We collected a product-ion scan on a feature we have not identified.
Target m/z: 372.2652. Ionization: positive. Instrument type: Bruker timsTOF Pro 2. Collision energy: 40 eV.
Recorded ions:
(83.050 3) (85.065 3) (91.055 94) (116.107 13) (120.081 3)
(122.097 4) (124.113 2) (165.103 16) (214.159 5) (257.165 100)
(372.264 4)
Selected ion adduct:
[M+H]+
MolecularFormula:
C22H33N3O2
Annotated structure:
CN(C(=O)NC1CCC2CN(Cc3ccccc3)CC2C1)C1CCOCC1
